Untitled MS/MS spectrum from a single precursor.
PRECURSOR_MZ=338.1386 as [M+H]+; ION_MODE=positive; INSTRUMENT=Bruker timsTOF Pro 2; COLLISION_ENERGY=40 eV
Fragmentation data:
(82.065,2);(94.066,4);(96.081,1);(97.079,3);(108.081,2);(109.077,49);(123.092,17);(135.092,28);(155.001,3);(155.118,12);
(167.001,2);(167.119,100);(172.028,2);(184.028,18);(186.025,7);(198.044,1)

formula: C15H20ClN5O2
smiles: COCCn1nc(C)c(CNc2ncc(C(N)=O)cc2Cl)c1C
